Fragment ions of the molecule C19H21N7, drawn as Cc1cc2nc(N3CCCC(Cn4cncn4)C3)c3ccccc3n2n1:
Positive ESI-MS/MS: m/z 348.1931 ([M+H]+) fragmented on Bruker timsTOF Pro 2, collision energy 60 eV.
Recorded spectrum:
MZ = [225.1137,223.0988,211.0977,210.0901,209.0840,198.0995,196.0845,184.0872,183.0808,182.0738,170.0720,157.0762,156.0686,155.0614,143.0609,142.0528,141.0453,116.0505];
y = [100,36,56,87,53,38,31,82,44,48,21,25,34,22,51,24,45,19];
ann = ["C13H13N4+","C13H11N4+","C12H11N4+","C12H10N4+","C12H9N4+","","","C11H10N3+","C11H9N3+","C11H8N3+","C10H8N3+","","","","","","",""]
